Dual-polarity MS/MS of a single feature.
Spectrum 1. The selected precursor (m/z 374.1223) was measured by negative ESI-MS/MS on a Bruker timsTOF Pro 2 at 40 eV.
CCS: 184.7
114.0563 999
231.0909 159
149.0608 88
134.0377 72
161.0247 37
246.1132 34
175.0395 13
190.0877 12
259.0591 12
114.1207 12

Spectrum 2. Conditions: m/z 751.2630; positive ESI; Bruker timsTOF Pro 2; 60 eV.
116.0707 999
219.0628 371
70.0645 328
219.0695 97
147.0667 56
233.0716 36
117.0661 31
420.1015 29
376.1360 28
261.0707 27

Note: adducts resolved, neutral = 375.1296 from 374.1223 as [M-H]-, 375.1279 from 751.2630 as [2M+H]+.
formula: C17H20F3NO5
fragments: from the [2M+H]+ precursor, 219.0628 C10H10F3O2+; 116.0707 C5H10NO2+; 70.0645 C4H8N+
smiles: COc1cc(CCC(=O)N2CCCC2C(=O)O)ccc1OCC(F)(F)F
